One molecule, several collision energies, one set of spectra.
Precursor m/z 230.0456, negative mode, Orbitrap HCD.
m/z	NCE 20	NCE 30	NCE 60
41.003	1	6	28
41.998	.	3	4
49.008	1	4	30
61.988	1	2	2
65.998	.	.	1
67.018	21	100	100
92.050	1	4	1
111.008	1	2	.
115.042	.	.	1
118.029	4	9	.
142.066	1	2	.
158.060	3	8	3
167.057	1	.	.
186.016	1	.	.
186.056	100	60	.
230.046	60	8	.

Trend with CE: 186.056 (C11H8NO2-) dominant early, 67.018 (C4H3O-) dominant late.
In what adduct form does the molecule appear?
[M-H]-
Formula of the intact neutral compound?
C12H9NO4
Name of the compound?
2-(furan-2-amido)benzoic acid
Structural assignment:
c1cccc(C(=O)O)c1NC(=O)c1ccco1
